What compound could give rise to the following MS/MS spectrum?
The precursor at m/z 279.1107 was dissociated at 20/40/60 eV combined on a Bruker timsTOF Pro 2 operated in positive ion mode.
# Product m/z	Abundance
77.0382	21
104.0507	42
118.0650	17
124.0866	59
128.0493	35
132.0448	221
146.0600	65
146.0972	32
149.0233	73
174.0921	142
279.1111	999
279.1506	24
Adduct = [M+Na]+
Formula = C15H16N2O2
Smiles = Cc1cc(C(=O)N2c3ccccc3CCC2C)no1
